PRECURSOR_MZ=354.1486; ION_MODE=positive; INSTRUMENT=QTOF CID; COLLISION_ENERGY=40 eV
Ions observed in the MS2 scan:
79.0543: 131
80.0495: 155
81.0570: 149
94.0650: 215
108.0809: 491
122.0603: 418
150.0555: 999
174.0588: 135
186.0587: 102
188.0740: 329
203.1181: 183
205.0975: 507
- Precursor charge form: [M+H]+
- Possible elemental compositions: C16H23N3O4S (+1.1 ppm), C9H17F6N7O (+4.1 ppm), C14H22F3N3O2S (+8.0 ppm); 65 CHNOPSFCl formulas within 10 ppm
- What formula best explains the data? C16H23N3O4S
- Annotated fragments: 205.0975 C11H13N2O2+; 203.1181 C12H15N2O+; 188.0740 C8H14NO2S+; 150.0555 C8H8NO2+; 122.0603 C7H8NO+; 108.0809 C7H10N+; 94.0650 C6H8N+; 80.0495 C5H6N+
- How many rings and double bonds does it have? 7
- Canonical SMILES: CCc1cc(C(=O)NC2C3CC2N(CCS(C)(=O)=O)C3)cc(=O)[nH]1
